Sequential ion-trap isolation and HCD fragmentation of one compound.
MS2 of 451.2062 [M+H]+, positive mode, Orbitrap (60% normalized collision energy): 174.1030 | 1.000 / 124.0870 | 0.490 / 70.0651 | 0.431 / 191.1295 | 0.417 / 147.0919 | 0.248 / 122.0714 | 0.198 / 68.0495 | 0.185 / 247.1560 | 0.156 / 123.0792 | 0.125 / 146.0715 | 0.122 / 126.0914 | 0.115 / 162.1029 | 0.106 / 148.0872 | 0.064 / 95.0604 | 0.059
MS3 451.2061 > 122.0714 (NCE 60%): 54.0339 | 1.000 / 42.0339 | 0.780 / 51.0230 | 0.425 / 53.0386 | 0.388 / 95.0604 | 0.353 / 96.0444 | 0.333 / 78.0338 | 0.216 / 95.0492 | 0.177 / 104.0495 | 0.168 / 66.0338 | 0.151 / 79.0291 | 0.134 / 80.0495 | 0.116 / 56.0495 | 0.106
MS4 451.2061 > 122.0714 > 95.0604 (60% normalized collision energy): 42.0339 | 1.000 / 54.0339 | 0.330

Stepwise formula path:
C21H26F3N6O2+ -(C15H18F3N3O2)-> C6H8N3+ -(CHN)-> C5H7N2+
1. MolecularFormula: C21H25F3N6O2
2. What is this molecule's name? Leniolisib
3. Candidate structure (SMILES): CCC(=O)N1CCC(Nc2ncnc3c2CN(c2cnc(OC)c(C(F)(F)F)c2)CC3)C1
